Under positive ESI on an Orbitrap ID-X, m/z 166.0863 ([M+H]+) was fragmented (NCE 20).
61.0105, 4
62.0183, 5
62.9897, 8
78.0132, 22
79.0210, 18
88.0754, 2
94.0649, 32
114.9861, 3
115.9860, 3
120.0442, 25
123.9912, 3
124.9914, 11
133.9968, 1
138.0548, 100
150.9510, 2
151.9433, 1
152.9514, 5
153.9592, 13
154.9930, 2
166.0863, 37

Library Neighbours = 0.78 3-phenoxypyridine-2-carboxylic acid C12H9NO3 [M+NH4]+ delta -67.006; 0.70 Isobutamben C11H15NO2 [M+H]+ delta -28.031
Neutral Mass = 165.0790
Formula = C9H11NO2
Fragments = 138.0548 C7H8NO2+, 120.0442 C7H6NO+, 94.0649 C6H8N+
Neutral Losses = C2H4 (ethylene) to 138.0548, C2H6O (ethanol) to 120.0442
Groups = ester, aniline nitrogen, benzene ring
Smiles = CCOC(=O)c1ccc(N)cc1
Name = benzocaine
